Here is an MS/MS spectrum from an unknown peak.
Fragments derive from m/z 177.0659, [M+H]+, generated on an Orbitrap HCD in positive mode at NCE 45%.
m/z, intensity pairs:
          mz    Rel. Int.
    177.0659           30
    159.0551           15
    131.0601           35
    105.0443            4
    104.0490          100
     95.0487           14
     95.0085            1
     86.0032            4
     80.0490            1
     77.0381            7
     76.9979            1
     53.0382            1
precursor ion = C9H9N2O2+
fragments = 159.0551 C9H7N2O+, 131.0601 C8H7N2+, 77.0381 C6H5+
neutral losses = H2O (water) to 159.0551; CH2O2 (formic acid (or H2O + CO)) to 131.0601
formula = C9H8N2O2
groups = carboxylic acid, benzene ring, pyrazole
smiles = c12cn[nH]c1c(C(=O)O)cc(C)c2
